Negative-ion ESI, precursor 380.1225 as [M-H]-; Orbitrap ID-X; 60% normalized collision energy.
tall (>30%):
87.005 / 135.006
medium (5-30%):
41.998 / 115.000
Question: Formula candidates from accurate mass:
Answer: C18H18F3N3O3 (-0.7 ppm), C11H15F4N9O2 (+3.4 ppm), C21H20FN3OS (-3.5 ppm), C9H26ClFN7O2PS (+5.0 ppm); 62 CHNOPSFCl formulas within 5 ppm
Question: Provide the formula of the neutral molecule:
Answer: C18H18F3N3O3
Question: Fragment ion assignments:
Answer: 135.006 C5H2F3O-, 115.000 C5HF2O-, 87.005 C4HF2-, 41.998 CNO-
Question: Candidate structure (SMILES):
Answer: Cc1ccc(NC(=O)N2CCN(C(=O)c3ccoc3C(F)(F)F)CC2)cc1
